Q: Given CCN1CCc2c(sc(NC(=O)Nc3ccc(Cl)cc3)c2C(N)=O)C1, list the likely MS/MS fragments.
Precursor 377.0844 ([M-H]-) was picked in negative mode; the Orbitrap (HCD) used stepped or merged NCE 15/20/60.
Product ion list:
mz=41.998 y=3; mz=124.039 y=4; mz=150.001 y=3; mz=181.080 y=46; mz=190.098 y=5; mz=224.086 y=100; mz=257.103 y=4; mz=377.083 y=6
